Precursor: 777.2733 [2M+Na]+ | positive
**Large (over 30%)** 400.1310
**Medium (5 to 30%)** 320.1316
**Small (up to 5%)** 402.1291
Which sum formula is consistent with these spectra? C18H23N3O4S. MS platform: Bruker timsTOF Pro 2. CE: 60 eV. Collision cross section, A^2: 272.3.
